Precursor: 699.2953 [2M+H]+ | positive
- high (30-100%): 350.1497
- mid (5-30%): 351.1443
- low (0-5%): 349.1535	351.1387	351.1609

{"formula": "C20H19N3O3", "fragments": "350.1497 C20H20N3O3+", "instrument": "Bruker timsTOF Pro 2", "collision_energy": "20 eV", "ccs": "252.5"}
